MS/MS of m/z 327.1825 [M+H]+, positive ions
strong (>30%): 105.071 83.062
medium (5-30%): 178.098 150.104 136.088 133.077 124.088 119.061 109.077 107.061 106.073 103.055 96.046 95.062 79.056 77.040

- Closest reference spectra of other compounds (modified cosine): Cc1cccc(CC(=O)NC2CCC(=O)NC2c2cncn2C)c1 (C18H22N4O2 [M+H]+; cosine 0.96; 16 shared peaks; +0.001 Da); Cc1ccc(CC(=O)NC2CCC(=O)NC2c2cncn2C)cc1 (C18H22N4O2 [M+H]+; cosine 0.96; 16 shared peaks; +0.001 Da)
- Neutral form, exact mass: 326.1743
- So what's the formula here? C18H22N4O2
- Tentative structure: Cc1ccccc1CC(=O)NC1CCC(=O)NC1c1cncn1C
- Which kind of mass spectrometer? Bruker timsTOF Pro 2
- Collision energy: 60 eV
- Collision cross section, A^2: 174.6
